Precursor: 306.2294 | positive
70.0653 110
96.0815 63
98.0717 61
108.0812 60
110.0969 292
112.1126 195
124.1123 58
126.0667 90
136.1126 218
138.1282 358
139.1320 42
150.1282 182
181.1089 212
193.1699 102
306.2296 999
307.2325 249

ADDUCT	[M+H]+
FORMULA	C16H27N5O
FRAGMENTS	193.1699 C12H21N2+; 181.1089 C8H13N4O+; 150.1282 C10H16N+; 138.1282 C9H16N+; 136.1126 C9H14N+; 112.1126 C7H14N+; 110.0969 C7H12N+; 70.0653 C4H8N+
RDBE	6
SMILES	CN(C)c1noc(CN2CCC3C(CCCN3C3CC3)C2)n1
INSTRUMENT	Bruker timsTOF Pro 2
COLLISION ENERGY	20/40/60 eV combined
CCS	181.1
